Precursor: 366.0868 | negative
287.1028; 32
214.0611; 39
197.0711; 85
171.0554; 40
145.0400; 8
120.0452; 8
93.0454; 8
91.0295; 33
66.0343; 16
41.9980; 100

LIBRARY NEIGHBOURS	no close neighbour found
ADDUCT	[M+Cl]-
NEUTRAL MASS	331.1168
FORMULA	C16H17N3O5
FRAGMENTS	287.1028 C15H15N2O4-, 91.0295 C5H3N2-, 41.9980 CNO-
DIAGNOSTIC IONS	41.9980 = cyanate
RDBE	10
CLASS	Pyrimidine nucleosides / Pyrimidine 2-deoxyribonucleosides
SMILES	O=C(Nc1ccn(C2CC(O)C(CO)O2)c(=O)n1)c1ccccc1
NAME	N4-Benzoyl-2'-deoxycytidine
INSTRUMENT	Orbitrap ID-X
COLLISION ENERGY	NCE 60%
